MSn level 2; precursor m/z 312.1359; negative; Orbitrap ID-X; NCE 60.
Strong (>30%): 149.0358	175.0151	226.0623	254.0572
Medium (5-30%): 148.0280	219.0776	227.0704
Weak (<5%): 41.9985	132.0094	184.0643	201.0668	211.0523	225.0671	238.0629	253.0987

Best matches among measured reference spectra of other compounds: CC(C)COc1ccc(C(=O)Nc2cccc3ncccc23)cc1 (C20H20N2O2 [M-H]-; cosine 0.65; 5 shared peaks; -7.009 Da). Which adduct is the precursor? [M-H]-. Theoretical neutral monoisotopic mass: 313.1426. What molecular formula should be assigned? C17H19N3O3. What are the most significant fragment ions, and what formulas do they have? 254.0572 C13H8N3O3-; 226.0623 C12H8N3O2-; 225.0671 C13H9N2O2-; 219.0776 C11H11N2O3-; 41.9985 CNO-. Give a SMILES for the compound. CC(C)C(=O)Nc1ccc(NC(=O)c2cccnc2)cc1OC.
